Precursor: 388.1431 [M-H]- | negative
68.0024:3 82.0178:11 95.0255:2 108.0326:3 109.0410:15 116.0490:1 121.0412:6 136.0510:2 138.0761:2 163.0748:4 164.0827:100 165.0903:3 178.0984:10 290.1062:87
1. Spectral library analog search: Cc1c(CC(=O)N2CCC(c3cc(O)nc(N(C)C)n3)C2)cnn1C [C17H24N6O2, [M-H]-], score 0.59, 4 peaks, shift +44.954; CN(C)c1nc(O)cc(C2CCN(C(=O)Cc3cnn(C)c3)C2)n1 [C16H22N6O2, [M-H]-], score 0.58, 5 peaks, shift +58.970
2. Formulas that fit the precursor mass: C20H24ClN3O3 (-0.6 ppm), C18H28FNO3S2 (+2.3 ppm), C17H23F3N3O2P (+6.1 ppm); 102 CHNOPSFCl formulas within 10 ppm
3. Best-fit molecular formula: C20H24ClN3O3
4. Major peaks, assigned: 290.1062 C15H17ClN3O-; 178.0984 C9H12N3O-; 164.0827 C8H10N3O-; 121.0412 C6H5N2O-; 109.0410 C5H5N2O-
5. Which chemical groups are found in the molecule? carboxylic acid, tertiary amine, benzene ring, piperidine, aryl chloride
6. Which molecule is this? 4-chloro-3-({4-[(3-cyclobutyl-1,2,4-oxadiazol-5-yl)methyl]piperidin-1-yl}methyl)benzoic acid
7. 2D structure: O=C(O)c1ccc(Cl)c(CN2CCC(Cc3nc(C4CCC4)no3)CC2)c1
8. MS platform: Bruker timsTOF Pro 2
9. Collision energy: 60 eV
10. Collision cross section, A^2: 209.4
